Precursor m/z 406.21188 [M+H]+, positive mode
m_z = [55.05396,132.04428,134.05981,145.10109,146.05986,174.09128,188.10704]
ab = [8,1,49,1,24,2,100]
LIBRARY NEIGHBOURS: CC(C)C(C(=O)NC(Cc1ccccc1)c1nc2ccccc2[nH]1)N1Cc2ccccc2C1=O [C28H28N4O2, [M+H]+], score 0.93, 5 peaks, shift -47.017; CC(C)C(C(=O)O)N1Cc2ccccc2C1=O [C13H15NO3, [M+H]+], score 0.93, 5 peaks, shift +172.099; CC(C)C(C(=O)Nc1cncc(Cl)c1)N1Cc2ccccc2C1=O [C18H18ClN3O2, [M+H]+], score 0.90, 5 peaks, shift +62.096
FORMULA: C24H27N3O3
FRAGMENTS: 188.10704 C12H14NO+; 146.05986 C9H8NO+; 134.05981 C8H8NO+; 55.05396 C4H7+
SMILES: COc1ccc2[nH]cc(CCNC(=O)C(C(C)C)N3Cc4ccccc4C3=O)c2c1
NAME: EiM08-27874
INSTRUMENT: Orbitrap ID-X
COLLISION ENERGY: NCE 60%
